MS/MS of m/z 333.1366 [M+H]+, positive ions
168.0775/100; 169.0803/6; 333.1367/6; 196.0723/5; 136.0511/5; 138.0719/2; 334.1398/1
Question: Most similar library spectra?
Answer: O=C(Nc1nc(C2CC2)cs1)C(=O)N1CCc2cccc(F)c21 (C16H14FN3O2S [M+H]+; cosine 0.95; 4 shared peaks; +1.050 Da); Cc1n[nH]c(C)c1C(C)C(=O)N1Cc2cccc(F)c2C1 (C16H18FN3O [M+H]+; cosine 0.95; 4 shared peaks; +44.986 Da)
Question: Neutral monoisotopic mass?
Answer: 332.1285
Question: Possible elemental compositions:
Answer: C13H26F2O3S2 (+0.5 ppm), C16H17FN4O3 (+2.6 ppm), C12H21F4N2O2P (+5.0 ppm), C8H22ClFN8OS (-5.0 ppm), C11H17F5N4O2 (+6.5 ppm); 66 CHNOPSFCl formulas within 10 ppm
Question: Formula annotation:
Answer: C16H17FN4O3
Question: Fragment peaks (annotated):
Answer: 196.0723 C8H10N3O3+, 136.0511 C6H6N3O+
Question: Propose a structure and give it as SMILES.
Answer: COCCn1ccc(NC(=O)C(=O)N2CCc3cccc(F)c32)n1
Question: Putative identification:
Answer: 2-(7-fluoro-2,3-dihydro-1H-indol-1-yl)-N-[1-(2-methoxyethyl)-1H-pyrazol-3-yl]-2-oxoacetamide
Question: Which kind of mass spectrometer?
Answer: Bruker timsTOF Pro 2
Question: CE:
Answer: 20 eV
Question: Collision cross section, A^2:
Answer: 175.9
